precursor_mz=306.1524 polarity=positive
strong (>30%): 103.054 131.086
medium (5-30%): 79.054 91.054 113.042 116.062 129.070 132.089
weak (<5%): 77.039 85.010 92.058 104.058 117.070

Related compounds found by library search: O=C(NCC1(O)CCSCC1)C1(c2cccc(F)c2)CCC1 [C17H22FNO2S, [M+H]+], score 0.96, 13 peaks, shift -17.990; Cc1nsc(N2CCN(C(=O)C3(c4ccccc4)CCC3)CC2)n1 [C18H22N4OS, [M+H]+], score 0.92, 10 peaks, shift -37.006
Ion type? [M+H]+
State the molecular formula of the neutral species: C17H23NO2S
What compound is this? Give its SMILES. C1CCC1(C(=O)NCC1(O)CCSCC1)c1ccccc1
Which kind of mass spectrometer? Bruker timsTOF Pro 2
Which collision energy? 40 eV
Collision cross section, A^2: 172.9
